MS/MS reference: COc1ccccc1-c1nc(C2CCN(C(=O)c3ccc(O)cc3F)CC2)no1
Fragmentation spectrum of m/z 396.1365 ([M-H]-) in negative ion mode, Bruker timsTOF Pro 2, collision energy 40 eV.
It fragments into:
idx	peak_mz	relative abundance
1	117.022	3
2	132.032	2
3	160.028	21
4	166.031	3
5	175.051	100
6	218.062	4
7	220.078	6
8	226.098	17
9	245.073	3
10	247.089	3
11	258.124	4
